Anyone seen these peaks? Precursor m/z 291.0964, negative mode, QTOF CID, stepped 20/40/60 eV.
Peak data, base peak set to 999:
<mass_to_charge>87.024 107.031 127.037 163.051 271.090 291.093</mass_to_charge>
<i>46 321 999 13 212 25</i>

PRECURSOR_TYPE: [M-H]-. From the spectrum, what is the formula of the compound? C15H14F2N2O2. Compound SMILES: O=C(Cc1cc(F)ccc1F)Nc1cn(C)c(=O)cc1C.
